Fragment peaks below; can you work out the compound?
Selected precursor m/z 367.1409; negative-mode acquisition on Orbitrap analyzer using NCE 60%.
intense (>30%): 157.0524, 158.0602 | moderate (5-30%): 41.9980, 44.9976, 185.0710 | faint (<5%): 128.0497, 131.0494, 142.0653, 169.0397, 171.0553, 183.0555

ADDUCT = [M+HCOO]-
FORMULA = C18H18N4O2
GROUPS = amide; benzene ring
SMILES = O=C(Cn1cc(-c2ccccc2)ncc1=O)NCCn1cccc1
